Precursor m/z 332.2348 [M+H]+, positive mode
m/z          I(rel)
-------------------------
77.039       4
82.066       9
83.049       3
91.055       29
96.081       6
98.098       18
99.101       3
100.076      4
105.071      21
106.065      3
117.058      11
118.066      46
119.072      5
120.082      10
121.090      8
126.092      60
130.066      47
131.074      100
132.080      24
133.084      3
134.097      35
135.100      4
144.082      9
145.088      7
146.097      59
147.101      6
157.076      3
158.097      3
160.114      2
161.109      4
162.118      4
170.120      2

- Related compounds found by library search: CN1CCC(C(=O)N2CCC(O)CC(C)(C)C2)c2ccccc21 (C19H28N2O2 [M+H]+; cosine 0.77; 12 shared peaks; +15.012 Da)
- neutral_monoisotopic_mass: 331.2260
- Formulas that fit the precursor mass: C17H34NO3P (-0.3 ppm), C16H30FN3O3 (+1.2 ppm), C12H29N9S (+2.6 ppm), C19H29N3O2 (+4.7 ppm), C14H30ClN7 (+7.3 ppm); 14 CHNOPSFCl formulas within 10 ppm
- What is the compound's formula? C19H29N3O2
- Formula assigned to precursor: C19H30N3O2+
- Peak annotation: 146.097 C10H12N+, 131.074 C9H9N+, 126.092 C7H12NO+
- What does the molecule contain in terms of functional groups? amide; tertiary amine; aniline nitrogen; benzene ring; morpholine
- Structure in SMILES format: C1CN(CCCCC(=O)N2CCN(C)c3ccccc3C2)CCO1
- MS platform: Bruker timsTOF Pro 2
- CE: 60 eV
- Collision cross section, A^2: 180.5
